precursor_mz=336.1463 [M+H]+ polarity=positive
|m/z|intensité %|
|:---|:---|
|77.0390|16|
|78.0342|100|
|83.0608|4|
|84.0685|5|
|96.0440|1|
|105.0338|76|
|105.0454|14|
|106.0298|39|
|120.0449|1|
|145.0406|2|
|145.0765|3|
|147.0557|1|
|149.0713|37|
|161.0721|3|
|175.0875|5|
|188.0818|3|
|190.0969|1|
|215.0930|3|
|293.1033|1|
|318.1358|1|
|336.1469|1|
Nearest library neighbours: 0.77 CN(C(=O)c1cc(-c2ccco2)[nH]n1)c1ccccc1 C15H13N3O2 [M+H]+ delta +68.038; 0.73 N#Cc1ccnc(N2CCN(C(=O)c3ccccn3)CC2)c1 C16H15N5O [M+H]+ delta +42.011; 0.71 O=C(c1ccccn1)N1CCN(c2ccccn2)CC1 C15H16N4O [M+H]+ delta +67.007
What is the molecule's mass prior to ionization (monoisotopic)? 335.1382
Elemental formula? C18H17N5O2
Peak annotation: 175.0875 C10H11N2O+, 149.0713 C8H9N2O+, 106.0298 C6H4NO+, 105.0454 C6H5N2+, 84.0685 C4H8N2+, 83.0608 C4H7N2+, 78.0342 C5H4N+, 77.0390 C6H5+
Is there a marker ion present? 77.0390 = phenyl
Ring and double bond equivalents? 13
Inferred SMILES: O=C(c1ccccn1)N1CCN(c2noc(-c3ccccc3)n2)CC1
Instrument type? Bruker timsTOF Pro 2
Collision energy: 40 eV
CCS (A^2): 175.2
